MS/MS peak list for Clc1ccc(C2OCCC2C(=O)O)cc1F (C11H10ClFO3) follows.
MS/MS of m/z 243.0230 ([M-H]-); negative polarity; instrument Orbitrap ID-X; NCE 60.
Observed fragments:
Product m/z,Abund [%]
113.0392,100
128.9909,11
133.0454,31
143.0496,34
169.0220,57
